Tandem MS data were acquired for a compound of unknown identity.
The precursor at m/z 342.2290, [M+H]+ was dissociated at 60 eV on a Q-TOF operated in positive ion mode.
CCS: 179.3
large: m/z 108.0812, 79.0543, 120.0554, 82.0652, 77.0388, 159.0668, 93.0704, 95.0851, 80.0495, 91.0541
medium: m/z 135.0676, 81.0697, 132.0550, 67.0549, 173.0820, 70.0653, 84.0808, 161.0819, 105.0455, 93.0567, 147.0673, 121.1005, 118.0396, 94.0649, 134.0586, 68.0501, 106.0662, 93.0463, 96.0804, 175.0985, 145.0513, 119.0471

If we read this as [M+H]+, the neutral should be 342.2290 - 1.0073 = 341.2217 Da.
My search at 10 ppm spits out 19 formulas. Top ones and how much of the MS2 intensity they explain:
C19H27N5O +0.5 ppm, 82%
C16H28FN5O2 -2.9 ppm, 72%
C18H31NO5 +4.4 ppm, 83%
C19H32FNOS +8.4 ppm, 76%
C16H31N5OS -9.4 ppm, 70%
The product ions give C19H27N5O and C18H31NO5 the same support; formula: C19H27N5O (+0.5 ppm, RDBE 9).
Main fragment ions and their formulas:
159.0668 C8H7N4+, loss of C11H21NO
120.0554 C6H6N3+, loss of C13H22N2O
108.0812 C7H10N+, loss of C12H18N4O
95.0851 C7H11+, loss of C12H17N5O
93.0704 C7H9+, loss of C12H19N5O
82.0652 C5H8N+, loss of C14H20N4O
80.0495 C5H6N+, loss of C14H22N4O
79.0543 C6H7+, loss of C13H21N5O
77.0388 C6H5+, loss of C13H23N5O
Fragmentation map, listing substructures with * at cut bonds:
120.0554 *c1ccc2nccn2n1
95.0851 *CCC1(*)CCCC1
93.0704 *CCC1(*)CCCC1
82.0652 *CN1CCC(*)C1
Hit: N-{imidazo[1,2-b]pyridazin-6-yl}-1-({1-oxaspiro[4.4]nonan-2-yl}methyl)pyrrolidin-3-amine, C19H27N5O, C1CCC2(C1)CCC(CN1CCC(Nc3ccc4nccn4n3)C1)O2
